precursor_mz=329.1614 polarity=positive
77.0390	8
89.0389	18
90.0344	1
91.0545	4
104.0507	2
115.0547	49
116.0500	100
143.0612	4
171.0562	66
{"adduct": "[M+H]+", "neutral_mass": "328.1535", "candidate_formulas": "C14H29FO3S2 (-0.3 ppm), C17H20N4O3 (+1.8 ppm), C15H22F2N4S (+2.4 ppm); 45 CHNOPSFCl formulas within 10 ppm", "formula": "C17H20N4O3", "groups": "amide, carbamate, benzene ring, piperazine, pyrazole", "smiles": "CCOC(=O)N1CCN(C(=O)c2cc(-c3ccccc3)[nH]n2)CC1", "instrument": "Bruker timsTOF Pro 2", "collision_energy": "60 eV", "ccs": "185.2"}
